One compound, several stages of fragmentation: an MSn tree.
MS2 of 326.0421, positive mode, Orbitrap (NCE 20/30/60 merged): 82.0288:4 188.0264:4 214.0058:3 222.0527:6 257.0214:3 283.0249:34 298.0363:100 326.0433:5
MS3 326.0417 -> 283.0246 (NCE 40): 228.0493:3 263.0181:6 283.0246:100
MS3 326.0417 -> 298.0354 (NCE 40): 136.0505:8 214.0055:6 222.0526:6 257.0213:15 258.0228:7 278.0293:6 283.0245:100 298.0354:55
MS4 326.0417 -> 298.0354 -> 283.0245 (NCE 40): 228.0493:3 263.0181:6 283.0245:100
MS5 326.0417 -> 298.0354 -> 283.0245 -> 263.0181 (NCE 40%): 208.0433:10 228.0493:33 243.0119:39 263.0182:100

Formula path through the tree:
C13H8ClF3N5+ -(HN3)-> C13H7ClF3N2+
C13H8ClF3N5+ -(N2)-> C13H8ClF3N3+ -(HN)-> C13H7ClF3N2+ -(FH)-> C13H6ClF2N2+
adduct	[M+H]+
formula	C13H7ClF3N5
smiles	n1n[nH]nc1-c1cncc(-c2ccc(Cl)c(C(F)(F)F)c2)c1
